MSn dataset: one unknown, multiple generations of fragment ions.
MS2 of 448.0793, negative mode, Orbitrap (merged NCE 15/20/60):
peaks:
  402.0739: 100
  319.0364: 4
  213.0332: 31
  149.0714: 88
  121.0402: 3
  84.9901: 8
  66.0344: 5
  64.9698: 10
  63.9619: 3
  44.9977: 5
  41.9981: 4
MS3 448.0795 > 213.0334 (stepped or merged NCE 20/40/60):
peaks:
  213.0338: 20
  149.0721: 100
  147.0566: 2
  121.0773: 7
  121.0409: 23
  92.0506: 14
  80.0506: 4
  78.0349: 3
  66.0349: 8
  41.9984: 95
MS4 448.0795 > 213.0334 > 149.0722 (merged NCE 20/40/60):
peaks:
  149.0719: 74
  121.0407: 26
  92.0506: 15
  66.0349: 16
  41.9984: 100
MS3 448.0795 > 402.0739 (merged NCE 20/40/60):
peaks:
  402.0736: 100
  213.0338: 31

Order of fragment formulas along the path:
C17H17F3N3O6S- -(CH2O2)-> C16H15F3N3O4S-
Which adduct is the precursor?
[M+HCOO]-
Based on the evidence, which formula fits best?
C16H16F3N3O4S
Translate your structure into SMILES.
O=C1NCCCn2cc(S(=O)(=O)NCc3ccc(OC(F)(F)F)cc3)cc21
Which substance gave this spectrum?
1-OXO-N-{[4-(TRIFLUOROMETHOXY)PHENYL]METHYL}-1H,2H,3H,4H,5H-PYRROLO[1,2-A][1,4]DIAZEPINE-8-SULFONAMIDE
